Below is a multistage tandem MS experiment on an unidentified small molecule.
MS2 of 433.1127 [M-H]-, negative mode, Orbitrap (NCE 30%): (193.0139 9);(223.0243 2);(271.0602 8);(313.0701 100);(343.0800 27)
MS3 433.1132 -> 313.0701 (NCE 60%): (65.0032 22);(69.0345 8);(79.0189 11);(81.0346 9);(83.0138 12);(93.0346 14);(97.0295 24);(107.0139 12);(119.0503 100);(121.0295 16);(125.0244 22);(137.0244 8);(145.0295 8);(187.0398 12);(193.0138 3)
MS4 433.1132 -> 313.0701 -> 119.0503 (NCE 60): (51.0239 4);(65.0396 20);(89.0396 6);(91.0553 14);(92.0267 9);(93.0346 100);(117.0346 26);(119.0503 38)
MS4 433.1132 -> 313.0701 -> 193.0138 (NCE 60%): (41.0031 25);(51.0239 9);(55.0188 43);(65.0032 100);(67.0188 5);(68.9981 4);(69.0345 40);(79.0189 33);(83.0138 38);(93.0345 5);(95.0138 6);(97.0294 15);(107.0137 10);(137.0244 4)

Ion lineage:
C21H21O10- -(C4H8O4)-> C17H13O6- -(C9H6O5)-> C8H7O-
C21H21O10- -(C4H8O4)-> C17H13O6- -(C8H8O)-> C9H5O5-
Proposed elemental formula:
C21H22O10
SMILES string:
O=C1CC(c2ccc(O)cc2)Oc2cc(O)c(C3OC(CO)C(O)C(O)C3O)c(O)c21
Compound:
Naringenin-6-C-glucoside
